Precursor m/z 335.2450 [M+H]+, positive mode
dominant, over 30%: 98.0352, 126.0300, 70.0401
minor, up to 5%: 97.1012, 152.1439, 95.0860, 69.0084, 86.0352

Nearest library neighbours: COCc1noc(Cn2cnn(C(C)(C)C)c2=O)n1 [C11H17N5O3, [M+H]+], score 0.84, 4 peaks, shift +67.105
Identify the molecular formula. C18H30N4O2
Precursor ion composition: C18H31N4O2+
What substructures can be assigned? amide
Annotated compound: 2-(1-tert-butyl-5-oxo-4,5-dihydro-1H-1,2,4-triazol-4-yl)-N-cyclopropyl-N-(4-methylcyclohexyl)acetamide
Structure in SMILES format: CC1CCC(N(C(=O)Cn2cnn(C(C)(C)C)c2=O)C2CC2)CC1
Which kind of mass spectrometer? Bruker timsTOF Pro 2
Which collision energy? 60 eV
CCS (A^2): 191.1
